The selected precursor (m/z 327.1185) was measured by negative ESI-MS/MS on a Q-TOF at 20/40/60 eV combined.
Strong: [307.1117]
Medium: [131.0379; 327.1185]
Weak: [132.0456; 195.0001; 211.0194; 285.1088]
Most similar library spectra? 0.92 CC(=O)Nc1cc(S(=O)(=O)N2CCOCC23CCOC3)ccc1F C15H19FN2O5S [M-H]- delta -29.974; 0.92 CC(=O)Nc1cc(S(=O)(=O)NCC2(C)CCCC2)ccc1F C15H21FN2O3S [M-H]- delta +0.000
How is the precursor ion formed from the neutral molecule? [M-H]-
Which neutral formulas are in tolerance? C15H21FN2O3S (+0.3 ppm), C15H19ClF2N4 (-2.6 ppm), C18H20N2O2S (+3.7 ppm), C13H26FO4PS (-4.8 ppm), C11H21FN2O8 (-7.4 ppm); 57 CHNOPSFCl formulas within 10 ppm
Which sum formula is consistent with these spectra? C15H21FN2O3S
What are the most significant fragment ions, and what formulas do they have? 307.1117 C15H19N2O3S-, 132.0456 C8H6NO-, 131.0379 C8H5NO-
What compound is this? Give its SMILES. CC(=O)Nc1cc(S(=O)(=O)NC2CCC(C)CC2)ccc1F
